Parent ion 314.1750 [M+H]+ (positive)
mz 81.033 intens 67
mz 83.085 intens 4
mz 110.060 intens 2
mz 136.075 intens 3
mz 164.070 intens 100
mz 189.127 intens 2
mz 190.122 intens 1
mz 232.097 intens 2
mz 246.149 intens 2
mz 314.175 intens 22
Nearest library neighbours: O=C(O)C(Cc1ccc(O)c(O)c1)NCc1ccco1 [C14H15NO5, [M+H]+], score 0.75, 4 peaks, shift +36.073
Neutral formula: C19H23NO3
Q: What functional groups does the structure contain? amide; benzene ring; furan
Structure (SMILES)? O=C(COc1ccc(C2CCCCC2)cc1)NCc1ccco1
Instrument: Orbitrap ID-X
Which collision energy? 20% (normalized)
